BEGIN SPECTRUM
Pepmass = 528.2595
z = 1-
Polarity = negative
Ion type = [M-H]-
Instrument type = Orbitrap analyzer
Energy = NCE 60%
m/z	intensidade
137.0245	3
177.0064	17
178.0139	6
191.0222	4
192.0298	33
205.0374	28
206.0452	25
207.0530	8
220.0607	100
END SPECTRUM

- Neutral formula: C29H39NO8
- SMILES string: COc1cc2c(c(O)c1OCC=C(C)CCC=C(C)CCC=C(C)C)CN(C(CCC(=O)O)C(=O)O)C2=O
